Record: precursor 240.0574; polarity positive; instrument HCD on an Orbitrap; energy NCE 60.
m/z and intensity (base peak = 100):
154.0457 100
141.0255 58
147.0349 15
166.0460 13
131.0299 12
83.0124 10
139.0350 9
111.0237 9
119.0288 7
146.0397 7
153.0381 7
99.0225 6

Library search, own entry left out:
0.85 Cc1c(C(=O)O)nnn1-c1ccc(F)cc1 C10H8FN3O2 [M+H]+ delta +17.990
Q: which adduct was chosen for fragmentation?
[M+H]+
Deduce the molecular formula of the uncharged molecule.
C10H7F2N3O2
State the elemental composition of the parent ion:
C10H8F2N3O2+
Propose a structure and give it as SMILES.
Cc1c(C(=O)O)nnn1-c1ccc(F)c(F)c1
